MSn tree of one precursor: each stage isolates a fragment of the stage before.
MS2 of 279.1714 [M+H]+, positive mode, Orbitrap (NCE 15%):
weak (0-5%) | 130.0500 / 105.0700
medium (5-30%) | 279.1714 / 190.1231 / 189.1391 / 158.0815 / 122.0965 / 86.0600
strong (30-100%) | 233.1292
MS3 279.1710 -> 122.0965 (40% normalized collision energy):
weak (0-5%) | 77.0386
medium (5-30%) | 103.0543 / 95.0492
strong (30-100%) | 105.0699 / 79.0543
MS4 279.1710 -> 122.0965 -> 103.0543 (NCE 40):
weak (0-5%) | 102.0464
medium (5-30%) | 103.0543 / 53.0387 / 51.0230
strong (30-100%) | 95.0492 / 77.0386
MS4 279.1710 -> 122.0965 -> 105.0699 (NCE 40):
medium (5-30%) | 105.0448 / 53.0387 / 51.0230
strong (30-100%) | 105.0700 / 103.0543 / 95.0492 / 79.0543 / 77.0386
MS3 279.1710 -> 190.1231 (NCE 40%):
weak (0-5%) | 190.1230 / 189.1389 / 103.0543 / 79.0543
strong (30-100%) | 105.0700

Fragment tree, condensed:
C15H23N2O3+ -(C7H11NO3)-> C8H12N+ -(H5N)-> C8H7+
C15H23N2O3+ -(C7H11NO3)-> C8H12N+ -(H3N)-> C8H9+
C15H23N2O3+ -(C3H7NO2)-> C12H16NO+
What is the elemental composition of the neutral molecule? C15H22N2O3
Is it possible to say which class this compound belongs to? Organic acids and derivatives > Carboxylic acids and derivatives > Amino acids, peptides, and analogues
What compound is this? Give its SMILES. CCOC(=O)NCCCC(=O)NCCc1ccccc1
Molecule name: santacruzamate A
